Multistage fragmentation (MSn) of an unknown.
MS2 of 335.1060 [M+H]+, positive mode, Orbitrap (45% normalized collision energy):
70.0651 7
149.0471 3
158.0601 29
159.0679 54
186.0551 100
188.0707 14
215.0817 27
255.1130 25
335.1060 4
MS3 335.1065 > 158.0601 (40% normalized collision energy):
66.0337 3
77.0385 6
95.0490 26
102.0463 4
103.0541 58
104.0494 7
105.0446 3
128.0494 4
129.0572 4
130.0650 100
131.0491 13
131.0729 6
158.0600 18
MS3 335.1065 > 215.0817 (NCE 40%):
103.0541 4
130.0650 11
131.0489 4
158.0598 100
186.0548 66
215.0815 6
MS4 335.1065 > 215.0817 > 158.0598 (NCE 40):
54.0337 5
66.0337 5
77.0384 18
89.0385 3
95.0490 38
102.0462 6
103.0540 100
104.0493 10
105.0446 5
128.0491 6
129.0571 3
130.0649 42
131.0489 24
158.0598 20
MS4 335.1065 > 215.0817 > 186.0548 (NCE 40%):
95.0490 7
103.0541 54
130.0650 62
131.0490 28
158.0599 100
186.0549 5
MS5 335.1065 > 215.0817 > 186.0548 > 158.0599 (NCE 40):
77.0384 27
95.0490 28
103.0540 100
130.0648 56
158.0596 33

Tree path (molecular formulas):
C16H19N2O4S+ -(C6H11NO3S)-> C10H8NO+
C16H19N2O4S+ -(C4H8O2S)-> C12H11N2O2+ -(C2H3NO)-> C10H8NO+
C16H19N2O4S+ -(C4H8O2S)-> C12H11N2O2+ -(CH3N)-> C11H8NO2+ -(CO)-> C10H8NO+
formula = C16H18N2O4S
smiles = Cc1nc(-c2ccco2)ccc1C(=O)N1CCC(S(C)(=O)=O)C1
